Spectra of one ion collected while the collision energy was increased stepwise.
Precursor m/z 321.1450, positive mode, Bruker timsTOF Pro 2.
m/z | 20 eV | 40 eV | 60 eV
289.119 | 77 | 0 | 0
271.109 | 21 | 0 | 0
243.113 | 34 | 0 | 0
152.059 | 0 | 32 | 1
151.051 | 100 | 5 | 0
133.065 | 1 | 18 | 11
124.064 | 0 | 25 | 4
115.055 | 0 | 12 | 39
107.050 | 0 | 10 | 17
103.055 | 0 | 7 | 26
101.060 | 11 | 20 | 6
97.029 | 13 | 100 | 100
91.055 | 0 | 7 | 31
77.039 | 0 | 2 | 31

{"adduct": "[M+H]+", "formula": "C16H20N2O5", "smiles": "COC1(c2nnc(COc3ccc(CCO)cc3)o2)CCOC1"}
